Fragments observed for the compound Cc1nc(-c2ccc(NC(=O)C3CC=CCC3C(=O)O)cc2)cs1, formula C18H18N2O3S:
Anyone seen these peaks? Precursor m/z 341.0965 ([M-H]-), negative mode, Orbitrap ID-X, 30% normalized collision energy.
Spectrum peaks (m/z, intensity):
{341.0957, 0.077}; {323.0850, 0.049}; {297.1057, 0.280}; {189.0483, 0.980}; {151.0392, 1.000}; {148.0220, 0.021}; {133.0288, 0.026}; {107.0496, 0.147}
